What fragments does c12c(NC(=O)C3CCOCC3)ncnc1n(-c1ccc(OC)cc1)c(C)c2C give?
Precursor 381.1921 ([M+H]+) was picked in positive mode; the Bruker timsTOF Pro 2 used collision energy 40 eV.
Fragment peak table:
# high [>30%]
269.1403
# mid [5-30%]
252.1137, 254.1168, 381.1931
# low [<5%]
85.0650, 237.0903, 270.1227, 271.1408
Collision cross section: 197.2
